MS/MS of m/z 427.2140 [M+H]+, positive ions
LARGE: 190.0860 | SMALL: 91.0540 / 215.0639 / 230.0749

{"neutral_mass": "426.2067", "candidate_formulas": "C23H27FN4O3 (0.0 ppm), C22H35Cl2F3 (-0.2 ppm), C20H31ClF4N2O (+1.5 ppm), C26H26N4O2 (+2.7 ppm), C20H33F3O4S (+3.7 ppm); 57 CHNOPSFCl formulas within 5 ppm", "formula": "C23H27FN4O3", "fragments": "190.0860 C11H12NO2+", "rdbe": "12", "smiles": "O=C(c1ccc(N2CCOCC2)cc1)N1CC2CCCC2(COc2ncc(F)cn2)C1", "instrument": "Orbitrap ID-X", "collision_energy": "60% (normalized)"}
